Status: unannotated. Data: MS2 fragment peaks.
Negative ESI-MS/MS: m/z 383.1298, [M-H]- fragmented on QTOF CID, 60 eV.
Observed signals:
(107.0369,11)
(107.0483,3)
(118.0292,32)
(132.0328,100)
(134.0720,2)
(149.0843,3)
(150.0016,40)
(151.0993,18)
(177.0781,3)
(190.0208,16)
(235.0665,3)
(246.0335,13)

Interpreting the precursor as [M-H]- gives M = 383.1298 + 1.0073, i.e. 384.1371 Da.
Of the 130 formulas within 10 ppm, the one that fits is C18H20N6O2S (+0.6 ppm, RDBE 12).
Going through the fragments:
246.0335 C11H8N3O2S-, loss of C7H11N3
190.0208 C7H4N5S-, loss of C11H15NO2
177.0781 C8H9N4O-, loss of C10H10N2OS
151.0993 C7H11N4-, loss of C11H8N2O2S
150.0016 C7H4NOS-, loss of C11H15N5O
107.0483 C7H7O-, loss of C11H12N6OS
107.0369 C4H3N4-, loss of C14H16N2O2S
The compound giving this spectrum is N-(4-methoxyphenyl)-4-[2-(1H-1,2,4-triazol-3-yl)piperidine-1-carbonyl]-1,3-thiazol-2-amine, C18H20N6O2S, SMILES COc1ccc(Nc2nc(C(=O)N3CCCCC3c3nc[nH]n3)cs2)cc1.
